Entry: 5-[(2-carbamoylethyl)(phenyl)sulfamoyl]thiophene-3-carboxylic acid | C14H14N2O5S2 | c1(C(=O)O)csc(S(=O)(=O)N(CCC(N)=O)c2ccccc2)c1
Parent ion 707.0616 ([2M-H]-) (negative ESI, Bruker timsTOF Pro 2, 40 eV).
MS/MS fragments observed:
peakList <- data.frame(x = c(146.9577, 163.0874, 227.0489, 238.0000),
  int = c(2, 100, 71, 17))
